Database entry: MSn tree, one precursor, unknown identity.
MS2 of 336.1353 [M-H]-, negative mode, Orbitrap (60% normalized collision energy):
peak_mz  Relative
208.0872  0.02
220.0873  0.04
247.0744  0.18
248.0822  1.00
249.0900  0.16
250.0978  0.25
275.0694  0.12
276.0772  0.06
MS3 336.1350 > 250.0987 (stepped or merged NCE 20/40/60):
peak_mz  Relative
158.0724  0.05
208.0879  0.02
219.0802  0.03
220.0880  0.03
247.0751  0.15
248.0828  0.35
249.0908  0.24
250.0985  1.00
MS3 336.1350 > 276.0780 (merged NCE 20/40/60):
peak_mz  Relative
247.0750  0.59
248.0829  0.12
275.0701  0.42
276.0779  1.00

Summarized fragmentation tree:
C19H18N3O3- -(C4H6O2)-> C15H12N3O-
C19H18N3O3- -(C3H8O)-> C16H10N3O2-
Question: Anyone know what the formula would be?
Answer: C19H19N3O3
Question: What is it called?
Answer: PROPAN-2-YL 4-[(4-HYDROXYPHENYL)AMINO]-7-METHYL-1,8-NAPHTHYRIDINE-3-CARBOXYLATE
Question: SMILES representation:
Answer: O=C(OC(C)C)c1cnc2nc(C)ccc2c1Nc1ccc(O)cc1
